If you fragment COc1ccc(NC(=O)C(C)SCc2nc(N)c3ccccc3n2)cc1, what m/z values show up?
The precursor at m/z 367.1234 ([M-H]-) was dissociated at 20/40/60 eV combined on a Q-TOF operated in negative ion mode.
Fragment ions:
| m/z | rel. int. |
|---|---|
| 117.045 | 41 |
| 158.072 | 100 |
| 188.029 | 23 |
| 189.036 | 15 |
| 193.021 | 20 |
| 208.044 | 96 |
| 210.068 | 16 |
| 333.135 | 12 |
Collision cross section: 191.8
